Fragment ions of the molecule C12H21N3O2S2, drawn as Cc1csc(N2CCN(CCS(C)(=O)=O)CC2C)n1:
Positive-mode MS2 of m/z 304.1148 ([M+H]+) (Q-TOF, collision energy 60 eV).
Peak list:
68.0494 = 0.14 C4H6N+; 70.0649 = 0.10 C4H8N+; 73.0109 = 0.28 C3H5S+; 82.0652 = 0.07 C5H8N+; 88.0208 = 0.10 C3H6NS+; 96.0815 = 0.13 C6H10N+; 99.0133 = 0.08 C4H5NS+; 100.0214 = 0.27 C4H6NS+; 113.0294 = 0.11 C5H7NS+; 114.0252 = 0.18 C4H6N2S+; 114.0372 = 0.35 C5H8NS+; 115.0324 = 0.52 C4H7N2S+; 127.0332 = 0.33 C5H7N2S+; 139.0326 = 0.12 C6H7N2S+; 141.0483 = 1.00 C6H9N2S+; 155.0639 = 0.24 C7H11N2S+
CCS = 159.3
